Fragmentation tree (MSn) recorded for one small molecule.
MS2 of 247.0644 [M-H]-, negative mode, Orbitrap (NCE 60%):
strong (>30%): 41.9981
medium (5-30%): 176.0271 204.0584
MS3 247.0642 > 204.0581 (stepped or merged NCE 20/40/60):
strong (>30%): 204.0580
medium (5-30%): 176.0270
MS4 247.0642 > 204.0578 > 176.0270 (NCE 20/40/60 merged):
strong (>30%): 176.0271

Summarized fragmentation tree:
C13H12ClN2O- -(CHNO)-> C12H11ClN- -(C2H4)-> C10H7ClN-
1. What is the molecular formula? C13H13ClN2O
2. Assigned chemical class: Carbazoles
3. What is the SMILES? NC(=O)C1CCCc2c1[nH]c1ccc(Cl)cc21
